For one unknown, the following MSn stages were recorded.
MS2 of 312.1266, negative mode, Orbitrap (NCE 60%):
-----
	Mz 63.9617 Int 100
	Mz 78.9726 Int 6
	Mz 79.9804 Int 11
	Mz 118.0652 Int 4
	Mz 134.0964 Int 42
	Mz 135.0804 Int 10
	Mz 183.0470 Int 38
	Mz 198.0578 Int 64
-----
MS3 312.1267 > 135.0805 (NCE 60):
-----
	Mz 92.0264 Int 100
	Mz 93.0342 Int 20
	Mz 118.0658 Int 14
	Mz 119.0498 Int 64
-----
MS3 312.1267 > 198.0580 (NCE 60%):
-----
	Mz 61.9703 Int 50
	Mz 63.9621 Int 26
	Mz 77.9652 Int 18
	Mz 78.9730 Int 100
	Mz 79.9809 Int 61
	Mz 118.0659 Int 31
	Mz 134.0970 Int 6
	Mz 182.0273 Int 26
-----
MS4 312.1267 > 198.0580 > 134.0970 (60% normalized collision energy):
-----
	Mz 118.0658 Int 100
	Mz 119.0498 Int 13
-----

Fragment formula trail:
C15H22NO4S- -(C6H10O2)-> C9H12NO2S-
1. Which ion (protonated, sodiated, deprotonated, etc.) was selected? [M-H]-
2. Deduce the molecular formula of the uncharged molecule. C15H23NO4S
3. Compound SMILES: O=S(=O)(NC(CCCC)C(=O)O)c1ccc(C(C)C)cc1
